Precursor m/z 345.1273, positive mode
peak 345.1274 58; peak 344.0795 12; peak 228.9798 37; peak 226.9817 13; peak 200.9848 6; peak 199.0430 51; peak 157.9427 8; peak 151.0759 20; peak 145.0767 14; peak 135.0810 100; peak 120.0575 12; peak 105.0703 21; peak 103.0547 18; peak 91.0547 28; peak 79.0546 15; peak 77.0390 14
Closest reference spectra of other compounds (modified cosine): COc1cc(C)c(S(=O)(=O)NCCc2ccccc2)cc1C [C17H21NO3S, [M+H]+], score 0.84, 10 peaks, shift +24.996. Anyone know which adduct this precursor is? [M+H]+. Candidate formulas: C26H16O (-0.3 ppm), C11H20N8OS2 (-0.4 ppm), C18H20N2O3S (+1.6 ppm), C11H21FN2O9 (-9.0 ppm); 82 CHNOPSFCl formulas within 10 ppm. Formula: C18H20N2O3S. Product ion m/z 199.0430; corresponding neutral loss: C9H10N2. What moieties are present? methoxy; sulfonamide; benzene ring. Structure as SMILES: c1ccccc1C1=NCCN1S(=O)(=O)c1cc(C)c(OC)cc1C. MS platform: Bruker timsTOF Pro 2. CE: 20/40/60 eV combined. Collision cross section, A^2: 175.0.
